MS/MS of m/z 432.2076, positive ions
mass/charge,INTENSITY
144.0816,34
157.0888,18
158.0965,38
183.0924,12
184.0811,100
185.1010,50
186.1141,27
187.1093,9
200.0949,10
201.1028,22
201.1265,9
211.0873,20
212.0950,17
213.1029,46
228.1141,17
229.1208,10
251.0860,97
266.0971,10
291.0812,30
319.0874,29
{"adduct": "[M+H]+", "neutral_mass": "431.1991", "formula": "C21H29N5O3S", "groups": "amide; sulfonamide; benzene ring", "smiles": "Cc1c(C(=O)NC2CCC(C)CC2)nnn1-c1cccc2c1CCN(S(C)(=O)=O)C2", "instrument": "Bruker timsTOF Pro 2", "collision_energy": "40 eV", "ccs": "210.7"}
